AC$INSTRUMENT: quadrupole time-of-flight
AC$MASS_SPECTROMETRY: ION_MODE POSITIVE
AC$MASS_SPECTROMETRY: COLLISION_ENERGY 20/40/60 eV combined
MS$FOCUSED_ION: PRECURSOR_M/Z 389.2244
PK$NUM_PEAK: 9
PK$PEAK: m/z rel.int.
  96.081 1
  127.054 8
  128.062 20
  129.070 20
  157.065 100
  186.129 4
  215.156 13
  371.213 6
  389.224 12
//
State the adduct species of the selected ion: [M+H]+
What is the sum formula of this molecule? C22H29FN2O3
Best-matching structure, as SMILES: CC(C)C(F)C(=O)NCC1(O)CCN(C(=O)c2ccc3c(c2)CCC=C3)CC1
